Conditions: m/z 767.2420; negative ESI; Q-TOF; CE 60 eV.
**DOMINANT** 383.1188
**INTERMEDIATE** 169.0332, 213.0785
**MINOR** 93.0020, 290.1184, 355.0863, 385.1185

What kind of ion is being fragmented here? [2M-H]-
Formula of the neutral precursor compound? C19H20N4O3S
Write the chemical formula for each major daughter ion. 213.0785 C11H9N4O-, 169.0332 C8H9O2S-
Proposed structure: CCS(=O)(=O)c1cccc(C(=O)Nc2cccc(-c3nnc(C)n3C)c2)c1
